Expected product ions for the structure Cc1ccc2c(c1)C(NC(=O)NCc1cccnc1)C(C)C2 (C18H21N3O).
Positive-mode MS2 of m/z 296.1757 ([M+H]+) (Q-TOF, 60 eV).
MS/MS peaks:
# Ion m/z|Abundance
80.0504|90
92.0506|165
93.0581|1000
105.0706|251
115.0550|87
129.0705|111
130.0782|176
135.0559|689
Collision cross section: 178.5
